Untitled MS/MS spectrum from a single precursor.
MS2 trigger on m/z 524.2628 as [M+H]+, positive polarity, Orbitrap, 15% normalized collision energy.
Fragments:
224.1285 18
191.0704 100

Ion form [M+H]+; neutral M computed as 524.2628 - 1.0073 = 523.2555.
Formula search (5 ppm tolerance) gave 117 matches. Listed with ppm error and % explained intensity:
C23H34FN7O6 +0.1 ppm, 100%
C29H40F3NS2 +0.2 ppm, 100%
C30H37NO7 -2.8 ppm, 100%
Tie-break: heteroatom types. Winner C30H37NO7 (-2.8 ppm, RDBE 13); runner-up C23H34FN7O6 needs more element kinds.
The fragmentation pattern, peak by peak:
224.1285 C12H18NO3+, loss of C18H20O4
191.0704 C11H11O3+, loss of C19H27NO4
The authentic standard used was TML-6, C30H37NO7, SMILES CCN(CC)C(=O)CC(C)(C(=O)C=Cc1ccc(OC)c(OC)c1)C(=O)C=Cc1ccc(OC)c(OC)c1.
